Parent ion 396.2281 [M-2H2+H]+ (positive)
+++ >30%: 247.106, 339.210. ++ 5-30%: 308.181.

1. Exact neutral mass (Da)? 399.2522
2. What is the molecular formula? C23H33N3O3
3. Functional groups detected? amide, secondary amine, benzene ring, piperidine
4. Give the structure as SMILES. CCc1ccc(CN(C)C(=O)C23CC(CNC(C)=O)(C2)OC32CCNCC2)cc1
5. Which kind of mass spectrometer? Bruker timsTOF Pro 2
6. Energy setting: 20 eV
7. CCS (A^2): 198.9
